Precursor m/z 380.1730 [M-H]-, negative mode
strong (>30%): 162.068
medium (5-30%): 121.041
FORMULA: C20H23N5O3
FRAGMENTS: 162.068 C8H8N3O-
GROUPS: amide; alcohol; aniline nitrogen; benzene ring; piperidine; pyrazole
SMILES: Cc1cnn(Cc2cc(C(=O)Nc3ccccc3N3CCC(O)CC3)no2)c1
NAME: N-[2-(4-hydroxypiperidin-1-yl)phenyl]-5-[(4-methyl-1H-pyrazol-1-yl)methyl]-1,2-oxazole-3-carboxamide
INSTRUMENT: Bruker timsTOF Pro 2
COLLISION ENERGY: 20 eV
CCS: 200.5
